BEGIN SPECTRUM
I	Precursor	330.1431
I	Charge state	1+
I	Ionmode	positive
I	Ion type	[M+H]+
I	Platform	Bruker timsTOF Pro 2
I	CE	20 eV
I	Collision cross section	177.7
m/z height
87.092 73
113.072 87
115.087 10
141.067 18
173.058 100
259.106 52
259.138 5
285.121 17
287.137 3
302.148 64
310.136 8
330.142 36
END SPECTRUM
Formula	C15H18F3N3O2
Fragments	173.058 C9H8F3+, 113.072 C5H9N2O+, 87.092 C4H11N2+
Smiles	c1(C(F)(F)F)ccc(CNC(=O)N2CCNC(=O)C2C)c(C)c1
